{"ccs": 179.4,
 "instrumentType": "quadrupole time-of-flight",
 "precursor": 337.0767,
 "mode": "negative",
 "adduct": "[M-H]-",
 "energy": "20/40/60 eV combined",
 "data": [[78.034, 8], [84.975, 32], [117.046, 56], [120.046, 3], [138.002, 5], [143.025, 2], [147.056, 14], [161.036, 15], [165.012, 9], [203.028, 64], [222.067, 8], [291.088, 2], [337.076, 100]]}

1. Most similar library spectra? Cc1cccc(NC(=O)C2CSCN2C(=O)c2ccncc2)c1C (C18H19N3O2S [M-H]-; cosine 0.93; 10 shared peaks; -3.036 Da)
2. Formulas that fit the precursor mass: C17H14N4O2S (+0.7 ppm), C13H17ClF2N2O4 (-1.5 ppm), C15H16FN2O4P (+2.4 ppm), C22H11FN2O (-4.6 ppm), C11H22ClF2O5P (-6.4 ppm); 102 CHNOPSFCl formulas within 10 ppm
3. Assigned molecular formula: C17H14N4O2S
4. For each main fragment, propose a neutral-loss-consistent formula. 203.028 C10H7N2OS-; 161.036 C8H5N2O2-; 147.056 C8H7N2O-; 117.046 C7H5N2-; 84.975 C3HOS-
5. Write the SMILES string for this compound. N#Cc1ccc(NC(=O)C2CSCN2C(=O)c2ccncc2)cc1
